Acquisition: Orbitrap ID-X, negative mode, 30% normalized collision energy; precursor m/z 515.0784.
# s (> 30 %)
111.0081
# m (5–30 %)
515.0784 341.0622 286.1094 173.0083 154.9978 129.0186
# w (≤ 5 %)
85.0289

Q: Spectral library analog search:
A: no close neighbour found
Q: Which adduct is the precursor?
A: [M-H]-
Q: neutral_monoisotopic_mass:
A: 516.0874
Q: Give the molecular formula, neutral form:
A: C20H23BCl2N2O9
Q: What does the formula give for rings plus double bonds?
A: 10
Q: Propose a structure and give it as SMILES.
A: CC(C)CC(NC(=O)CNC(=O)c1cc(Cl)ccc1Cl)B1OC(=O)C(CC(=O)O)(CC(=O)O)O1
Q: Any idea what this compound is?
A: Ixazomib
